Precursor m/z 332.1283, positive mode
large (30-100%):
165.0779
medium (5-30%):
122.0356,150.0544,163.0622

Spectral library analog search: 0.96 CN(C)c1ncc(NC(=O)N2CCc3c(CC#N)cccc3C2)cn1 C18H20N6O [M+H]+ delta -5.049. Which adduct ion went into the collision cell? [M+H]+. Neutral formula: C16H18ClN5O. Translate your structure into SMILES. CN(C)c1ncc(NC(=O)N2CCc3cc(Cl)ccc3C2)cn1. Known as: 6-chloro-N-[2-(dimethylamino)pyrimidin-5-yl]-1,2,3,4-tetrahydroisoquinoline-2-carboxamide. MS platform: Bruker timsTOF Pro 2. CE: 40 eV.
